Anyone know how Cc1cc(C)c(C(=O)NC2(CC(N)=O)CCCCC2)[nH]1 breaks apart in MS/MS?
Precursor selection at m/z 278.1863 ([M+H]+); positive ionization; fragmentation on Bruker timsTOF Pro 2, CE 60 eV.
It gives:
strong (>30%): 77.039 [C6H5+] 81.069 [C6H9+] 94.065 [C6H8N+] 98.096 [C6H12N+] 122.060 [C7H8NO+]
medium (5-30%): 65.038 [C5H5+] 67.054 [C5H7+] 79.054 [C6H7+] 93.057 [C6H7N+] 95.086 [C7H11+]
weak (<5%): 92.050 [C6H6N+] 96.080 [C6H10N+]
Ion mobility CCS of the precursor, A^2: 164.6
